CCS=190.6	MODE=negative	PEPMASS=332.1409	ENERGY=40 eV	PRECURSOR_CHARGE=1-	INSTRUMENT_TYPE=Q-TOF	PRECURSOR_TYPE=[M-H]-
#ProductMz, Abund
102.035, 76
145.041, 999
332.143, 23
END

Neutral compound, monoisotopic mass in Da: 333.1477. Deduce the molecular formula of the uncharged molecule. C20H19N3O2. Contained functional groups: amide; benzene ring. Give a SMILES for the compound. c1cccc2c(=O)[nH]nc(C(=O)NC3CC(C)(C)c4ccccc43)c12.
